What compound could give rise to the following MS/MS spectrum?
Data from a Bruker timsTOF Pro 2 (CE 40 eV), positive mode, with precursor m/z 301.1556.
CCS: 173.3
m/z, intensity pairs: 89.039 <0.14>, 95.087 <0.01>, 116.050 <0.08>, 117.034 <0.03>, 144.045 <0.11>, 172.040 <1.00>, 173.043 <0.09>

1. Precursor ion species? [M+H]+
2. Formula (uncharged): C17H20N2O3
3. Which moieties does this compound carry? amide; alcohol; benzene ring
4. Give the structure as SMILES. CC1(O)CCCN(C(=O)c2ccc(-c3cnco3)cc2)CC1
